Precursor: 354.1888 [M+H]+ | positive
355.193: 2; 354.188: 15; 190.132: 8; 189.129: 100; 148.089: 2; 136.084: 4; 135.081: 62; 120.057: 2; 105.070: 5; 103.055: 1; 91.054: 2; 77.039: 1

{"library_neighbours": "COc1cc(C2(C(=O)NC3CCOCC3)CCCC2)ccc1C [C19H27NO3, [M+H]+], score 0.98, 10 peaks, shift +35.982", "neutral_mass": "353.1803", "candidate_formulas": "C11H24FN7O5 (-2.2 ppm), C19H25F2NO3 (+3.6 ppm), C16H30Cl2FN3 (+4.1 ppm), C19H31NOS2 (-9.0 ppm), C17H25ClFN5 (+9.3 ppm); 37 CHNOPSFCl formulas within 10 ppm", "formula": "C19H25F2NO3", "fragments": "105.070 C8H9+", "smiles": "COc1cc(C2(C(=O)N3CCC(OC(F)F)C3)CCCC2)ccc1C", "name": "(3S)-3-(difluoromethoxy)-1-[1-(3-methoxy-4-methylphenyl)cyclopentanecarbonyl]pyrrolidine", "instrument": "Bruker timsTOF Pro 2", "collision_energy": "20/40/60 eV combined"}
